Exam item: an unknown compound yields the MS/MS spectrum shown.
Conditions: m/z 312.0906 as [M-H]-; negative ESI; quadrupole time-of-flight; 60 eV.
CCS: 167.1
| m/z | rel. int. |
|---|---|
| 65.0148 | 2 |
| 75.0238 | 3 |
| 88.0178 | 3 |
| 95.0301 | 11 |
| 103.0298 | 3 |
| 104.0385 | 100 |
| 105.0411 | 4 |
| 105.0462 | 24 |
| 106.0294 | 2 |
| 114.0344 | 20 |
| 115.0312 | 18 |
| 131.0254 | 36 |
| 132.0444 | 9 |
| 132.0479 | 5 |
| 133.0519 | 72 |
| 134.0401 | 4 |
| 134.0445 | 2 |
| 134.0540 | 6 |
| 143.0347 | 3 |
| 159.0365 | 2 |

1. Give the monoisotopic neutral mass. 313.0975
2. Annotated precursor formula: C15H11FN5O2-
3. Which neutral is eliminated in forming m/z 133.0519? C9H6FNO2
4. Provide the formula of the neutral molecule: C15H12FN5O2
5. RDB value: 12
6. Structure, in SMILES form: c1c(F)cccc1C(=O)NCC(=O)Nc1ccc2[nH]nnc2c1
